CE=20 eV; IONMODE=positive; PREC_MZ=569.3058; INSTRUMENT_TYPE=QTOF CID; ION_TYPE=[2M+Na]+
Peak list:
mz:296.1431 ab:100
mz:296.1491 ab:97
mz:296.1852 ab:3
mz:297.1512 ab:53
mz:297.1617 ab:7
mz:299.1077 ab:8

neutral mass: 273.1576
formula: C13H23NO5
